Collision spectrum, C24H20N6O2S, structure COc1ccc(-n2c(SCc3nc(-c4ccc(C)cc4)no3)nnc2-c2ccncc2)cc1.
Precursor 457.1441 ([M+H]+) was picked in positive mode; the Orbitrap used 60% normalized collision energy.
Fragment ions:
78.0338 [5] 79.0416 [6] 105.0446 [100] 106.0286 [5] 131.0603 [4] 132.0555 [14] 151.0211 [17] 165.0243 [5] 213.0482 [4] 226.0975 [4] 241.0430 [5] 283.0648 [5]
